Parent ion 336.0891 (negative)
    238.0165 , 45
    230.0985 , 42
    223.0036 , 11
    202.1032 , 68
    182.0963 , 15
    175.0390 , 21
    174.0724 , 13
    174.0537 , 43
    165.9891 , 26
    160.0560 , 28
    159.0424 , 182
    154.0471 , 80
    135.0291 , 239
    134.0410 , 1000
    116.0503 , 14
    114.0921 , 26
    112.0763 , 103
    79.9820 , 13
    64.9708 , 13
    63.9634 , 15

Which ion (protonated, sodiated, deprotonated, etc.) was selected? [M-H]-. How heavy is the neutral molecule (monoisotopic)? 337.0959. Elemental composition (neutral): C14H18F3NO3S. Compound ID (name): N-[(1S,3R)-3-(hydroxymethyl)cyclopentyl]-3-methyl-4-(trifluoromethyl)benzene-1-sulfonamide. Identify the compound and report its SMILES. Cc1cc(S(=O)(=O)NC2CCC(CO)C2)ccc1C(F)(F)F. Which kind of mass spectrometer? Bruker timsTOF Pro 2. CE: 60 eV. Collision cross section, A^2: 171.8.
